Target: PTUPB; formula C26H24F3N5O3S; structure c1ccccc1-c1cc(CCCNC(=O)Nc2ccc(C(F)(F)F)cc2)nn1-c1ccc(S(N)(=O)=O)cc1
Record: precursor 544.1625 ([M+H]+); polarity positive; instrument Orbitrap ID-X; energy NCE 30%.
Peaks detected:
162.0523 8 C7H7F3N+
196.0637 4
340.1113 21 C18H18N3O2S+
357.1382 5 C18H21N4O2S+
383.1173 100 C19H19N4O3S+
